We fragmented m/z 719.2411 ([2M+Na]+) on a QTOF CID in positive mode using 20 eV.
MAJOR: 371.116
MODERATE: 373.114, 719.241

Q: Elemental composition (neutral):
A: C16H20N4O3S
